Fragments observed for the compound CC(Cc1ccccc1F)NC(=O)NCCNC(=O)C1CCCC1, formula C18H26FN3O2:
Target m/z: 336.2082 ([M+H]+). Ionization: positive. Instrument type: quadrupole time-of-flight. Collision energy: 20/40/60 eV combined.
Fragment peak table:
69.0704	135
87.0557	136
97.0652	48
109.0455	237
137.0766	58
140.1077	999
154.1034	157
157.1341	451
183.1135	126
CCS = 183.9
